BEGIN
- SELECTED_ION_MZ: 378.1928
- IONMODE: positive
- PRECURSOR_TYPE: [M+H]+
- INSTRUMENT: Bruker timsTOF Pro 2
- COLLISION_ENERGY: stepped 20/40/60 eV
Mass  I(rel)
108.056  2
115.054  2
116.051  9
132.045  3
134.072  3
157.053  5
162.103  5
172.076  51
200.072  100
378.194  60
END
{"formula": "C21H23N5O2", "smiles": "C1CCN(c2ncccn2)CC1NC(=O)c1cc2ccc(OC)cc2nc1C", "name": "7-methoxy-2-methyl-N-[1-(pyrimidin-2-yl)piperidin-3-yl]quinoline-3-carboxamide"}
